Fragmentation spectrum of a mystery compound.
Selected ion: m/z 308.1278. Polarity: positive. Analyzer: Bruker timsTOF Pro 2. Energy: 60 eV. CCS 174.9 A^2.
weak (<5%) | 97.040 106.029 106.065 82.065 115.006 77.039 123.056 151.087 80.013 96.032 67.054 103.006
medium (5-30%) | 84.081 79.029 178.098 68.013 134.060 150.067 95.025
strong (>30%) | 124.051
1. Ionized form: [M+H]+
2. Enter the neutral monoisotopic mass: 307.1200
3. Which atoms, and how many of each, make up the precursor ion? C14H19ClN5O+
4. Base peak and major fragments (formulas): 178.098 C9H12N3O+; 124.051 C5H6N3O+; 106.065 C7H8N+; 106.029 C6H4NO+; 97.040 C4H5N2O+; 95.025 C4H3N2O+; 84.081 C5H10N+; 79.029 C4H3N2+
5. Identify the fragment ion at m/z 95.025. C4H3N2O+
6. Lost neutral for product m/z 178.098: C5H7ClN2
7. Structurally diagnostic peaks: 84.081 = tetrahydropyridinium (piperidine type)
8. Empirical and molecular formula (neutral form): C14H18ClN5O
9. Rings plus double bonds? 8
10. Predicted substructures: aniline nitrogen; piperidine; pyrazole; pyrimidine; aryl chloride
11. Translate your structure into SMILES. CCOc1cc(N2CCC(n3cc(Cl)cn3)CC2)ncn1
